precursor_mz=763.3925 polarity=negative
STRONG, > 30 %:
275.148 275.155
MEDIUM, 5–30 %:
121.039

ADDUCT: [2M-H]-
FORMULA: C21H26N4O3
PRECURSOR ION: C42H51N8O6-
SMILES: CCN1CCCC1CN(Cc1ccc(O)cc1)C(=O)c1ccc(C(N)=O)nc1
INSTRUMENT: Bruker timsTOF Pro 2
COLLISION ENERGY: stepped 20/40/60 eV
CCS: 272.8
